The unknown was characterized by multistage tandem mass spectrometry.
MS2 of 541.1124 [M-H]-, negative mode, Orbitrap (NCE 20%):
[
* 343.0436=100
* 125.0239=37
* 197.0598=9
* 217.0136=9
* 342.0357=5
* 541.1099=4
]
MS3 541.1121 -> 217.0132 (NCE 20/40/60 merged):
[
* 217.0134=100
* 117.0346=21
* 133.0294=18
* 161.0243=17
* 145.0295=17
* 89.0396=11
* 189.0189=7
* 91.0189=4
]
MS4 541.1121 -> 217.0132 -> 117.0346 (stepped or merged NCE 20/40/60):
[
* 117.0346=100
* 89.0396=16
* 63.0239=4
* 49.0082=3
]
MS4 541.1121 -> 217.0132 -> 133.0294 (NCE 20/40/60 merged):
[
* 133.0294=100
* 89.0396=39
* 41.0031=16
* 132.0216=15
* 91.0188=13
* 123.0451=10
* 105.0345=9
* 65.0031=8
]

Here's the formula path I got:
C30H21O10- -(C19H16O5)-> C11H5O5- -(C3O4)-> C8H5O-
C30H21O10- -(C19H16O5)-> C11H5O5- -(C3O3)-> C8H5O2-
Q: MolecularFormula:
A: C30H22O10
Q: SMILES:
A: O=C(c1c(O)cc(O)cc1O)C(c1coc2cc(O)cc(O)c2c1=O)C(c1ccc(O)cc1)c1ccc(O)cc1
Q: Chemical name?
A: Chamaechromone
Q: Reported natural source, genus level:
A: Stellera
